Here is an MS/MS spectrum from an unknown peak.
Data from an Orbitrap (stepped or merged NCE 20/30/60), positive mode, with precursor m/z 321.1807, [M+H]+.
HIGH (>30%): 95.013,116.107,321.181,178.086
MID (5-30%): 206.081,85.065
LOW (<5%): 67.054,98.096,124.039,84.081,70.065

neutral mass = 320.1736
formula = C17H24N2O4
smiles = CN(CC1CCCO1)C(=O)C1CCN(C(=O)c2ccoc2)CC1
